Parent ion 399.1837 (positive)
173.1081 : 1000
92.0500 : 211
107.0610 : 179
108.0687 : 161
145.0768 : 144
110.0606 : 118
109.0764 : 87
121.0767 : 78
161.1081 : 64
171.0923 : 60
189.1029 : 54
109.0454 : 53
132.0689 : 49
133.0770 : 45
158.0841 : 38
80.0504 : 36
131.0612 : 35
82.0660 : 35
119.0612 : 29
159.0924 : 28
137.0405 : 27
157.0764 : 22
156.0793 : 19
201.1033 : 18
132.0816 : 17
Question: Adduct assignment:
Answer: [M+H]+
Question: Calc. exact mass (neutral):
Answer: 398.1754
Question: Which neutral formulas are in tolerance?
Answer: C21H23FN4O3 (+2.5 ppm), C29H22N2 (-4.7 ppm), C16H32ClFN4S2 (+5.8 ppm), C21H26ClF3N2 (+6.9 ppm), C11H27ClN10O2S (+9.2 ppm); 103 CHNOPSFCl formulas within 10 ppm
Question: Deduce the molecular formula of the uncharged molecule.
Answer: C21H23FN4O3
Question: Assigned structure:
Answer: NC(=O)C1CCN(c2ncccc2CNC(=O)C2Cc3cc(F)ccc3O2)CC1
Question: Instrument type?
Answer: Bruker timsTOF Pro 2
Question: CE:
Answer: 60 eV
